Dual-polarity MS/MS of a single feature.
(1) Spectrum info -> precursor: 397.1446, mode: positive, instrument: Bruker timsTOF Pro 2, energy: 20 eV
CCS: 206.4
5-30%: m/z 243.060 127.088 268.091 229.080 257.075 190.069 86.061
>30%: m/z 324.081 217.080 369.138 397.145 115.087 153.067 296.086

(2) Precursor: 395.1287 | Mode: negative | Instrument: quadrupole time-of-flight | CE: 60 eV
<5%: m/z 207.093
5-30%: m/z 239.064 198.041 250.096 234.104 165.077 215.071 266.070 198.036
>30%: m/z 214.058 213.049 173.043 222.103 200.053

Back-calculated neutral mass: 396.1373 from 397.1446 as [M+H]+; 396.1360 from 395.1287 as [M-H]-.
Determine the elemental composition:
C19H20N6O2S
Fragment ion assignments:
from the [M-H]- precursor, 214.058 C12H10N2S-, 213.049 C12H9N2S-, 200.053 C12H10NS-, 165.077 C7H9N4O-
Give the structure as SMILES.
CN(C)C(=O)Cn1cc(C(=O)Nc2nc(-c3ccc4c(c3)CCC4)cs2)nn1
